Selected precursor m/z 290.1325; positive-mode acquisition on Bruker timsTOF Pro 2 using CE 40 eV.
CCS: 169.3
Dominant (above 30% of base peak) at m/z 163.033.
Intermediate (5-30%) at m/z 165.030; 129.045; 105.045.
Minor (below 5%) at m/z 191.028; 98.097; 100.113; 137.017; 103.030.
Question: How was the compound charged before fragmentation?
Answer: [M+H]+
Question: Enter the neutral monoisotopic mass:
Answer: 289.1249
Question: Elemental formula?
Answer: C15H19N3OS
Question: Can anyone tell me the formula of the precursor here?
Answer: C15H20N3OS+
Question: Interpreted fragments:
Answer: 191.028 C9H7N2OS+; 163.033 C8H7N2S+; 105.045 C6H5N2+; 100.113 C6H14N+; 98.097 C6H12N+
Question: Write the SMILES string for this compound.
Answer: CC(Sc1cc(C#N)ccn1)C(=O)N1CCCCCC1
Question: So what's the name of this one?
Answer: 2-{[1-(azepan-1-yl)-1-oxopropan-2-yl]sulfanyl}pyridine-4-carbonitrile
